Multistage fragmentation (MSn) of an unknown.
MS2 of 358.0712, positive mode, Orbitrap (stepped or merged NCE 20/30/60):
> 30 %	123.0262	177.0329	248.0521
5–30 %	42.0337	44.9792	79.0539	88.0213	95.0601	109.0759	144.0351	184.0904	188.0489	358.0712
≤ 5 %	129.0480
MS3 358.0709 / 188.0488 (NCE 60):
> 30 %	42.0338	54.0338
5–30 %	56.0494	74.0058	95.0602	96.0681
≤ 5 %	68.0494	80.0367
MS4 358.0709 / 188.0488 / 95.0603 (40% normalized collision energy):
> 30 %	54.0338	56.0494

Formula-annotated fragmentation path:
C14H20N3O2S3+, minus C8H10S2 gives C6H10N3O2S+, minus CH3NO2S gives C5H7N2+
Ion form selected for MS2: [M+H]+
Molecular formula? C14H19N3O2S3
Compound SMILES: Cc1nc(S(=O)(=O)N2CCSC(c3cccs3)CC2)cn1C
